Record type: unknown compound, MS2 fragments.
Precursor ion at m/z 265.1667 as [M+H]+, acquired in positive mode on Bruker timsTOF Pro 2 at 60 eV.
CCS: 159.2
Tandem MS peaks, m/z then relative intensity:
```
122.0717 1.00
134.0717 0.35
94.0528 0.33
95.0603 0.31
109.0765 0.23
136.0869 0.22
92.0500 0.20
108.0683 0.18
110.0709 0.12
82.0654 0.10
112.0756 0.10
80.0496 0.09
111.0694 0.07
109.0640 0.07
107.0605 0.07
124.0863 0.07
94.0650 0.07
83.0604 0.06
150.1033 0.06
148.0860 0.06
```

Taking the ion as [M+H]+, the neutral mass is 265.1667 - 1.0073 = 264.1594 Da.
My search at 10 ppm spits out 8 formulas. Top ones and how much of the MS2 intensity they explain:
C10H21FN4O3 -1.3 ppm, 7%
C13H20N4O2 +3.0 ppm, 77%
C11H25N2O3P -3.2 ppm, 12%
Fragment-based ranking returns C13H20N4O2; error = +3.0 ppm, RDBE = 6.
Product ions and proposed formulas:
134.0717 C7H8N3+, loss of C6H13NO2
122.0717 C6H8N3+, loss of C7H13NO2
109.0765 C6H9N2+, loss of C7H12N2O2
95.0603 C5H7N2+, loss of C8H14N2O2
94.0528 C5H6N2+, loss of C8H15N2O2
For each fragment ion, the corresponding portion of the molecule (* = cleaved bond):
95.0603 *c1cc(C)ncn1
94.0528 *c1cc(C)ncn1
Compound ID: [8-(6-methylpyrimidin-4-yl)-octahydropyrazino[2,1-c][1,4]oxazin-9a-yl]methanol; molecular formula C13H20N4O2; SMILES C1CN2CCN(c3cc(C)ncn3)CC2(CO)CO1
